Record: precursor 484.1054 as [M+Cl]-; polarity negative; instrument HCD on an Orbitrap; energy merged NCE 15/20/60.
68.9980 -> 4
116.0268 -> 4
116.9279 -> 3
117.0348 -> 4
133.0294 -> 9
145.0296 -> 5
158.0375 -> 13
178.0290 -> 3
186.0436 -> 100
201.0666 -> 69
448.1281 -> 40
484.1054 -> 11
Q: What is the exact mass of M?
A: 449.1363
Q: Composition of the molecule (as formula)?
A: C22H19F4N3O3
Q: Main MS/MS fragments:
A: 448.1281 C22H18F4N3O3-, 178.0290 C7H4F4N-
Q: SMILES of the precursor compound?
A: COc1ccc(-c2ccc(=O)n(CCCC(=O)Nc3ccc(F)c(C(F)(F)F)c3)n2)cc1
